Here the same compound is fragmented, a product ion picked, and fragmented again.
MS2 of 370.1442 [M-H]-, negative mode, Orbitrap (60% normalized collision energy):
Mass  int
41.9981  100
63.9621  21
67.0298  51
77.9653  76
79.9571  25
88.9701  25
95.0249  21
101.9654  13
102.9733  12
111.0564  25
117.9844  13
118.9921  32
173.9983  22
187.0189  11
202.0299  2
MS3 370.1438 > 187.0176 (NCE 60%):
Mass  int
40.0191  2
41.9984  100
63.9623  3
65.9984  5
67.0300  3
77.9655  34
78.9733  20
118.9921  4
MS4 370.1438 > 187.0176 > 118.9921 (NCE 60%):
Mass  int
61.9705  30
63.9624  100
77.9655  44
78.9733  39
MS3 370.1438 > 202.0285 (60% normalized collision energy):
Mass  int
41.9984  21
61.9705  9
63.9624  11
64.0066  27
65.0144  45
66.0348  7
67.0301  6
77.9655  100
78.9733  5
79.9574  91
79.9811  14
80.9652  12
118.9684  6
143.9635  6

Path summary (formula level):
C16H24N3O5S- -(C10H17NO2)-> C6H7N2O3S- -(C4H4O)-> C2H3N2O2S-
C16H24N3O5S- -(C10H16O2)-> C6H8N3O3S-
1. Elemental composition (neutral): C16H25N3O5S
2. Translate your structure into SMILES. CC(C)C1CC(CC(=O)NS(=O)(=O)c2cnn3c2OCCC3)CCO1
